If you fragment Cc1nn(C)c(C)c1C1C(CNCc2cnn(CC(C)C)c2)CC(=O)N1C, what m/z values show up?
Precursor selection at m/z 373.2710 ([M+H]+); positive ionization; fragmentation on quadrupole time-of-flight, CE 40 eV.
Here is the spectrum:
mz,intensity,formula
81.045,51,C4H5N2+
137.108,100,C8H13N2+
166.135,3,C9H16N3+
208.145,9,C11H18N3O+
Collision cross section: 196.6
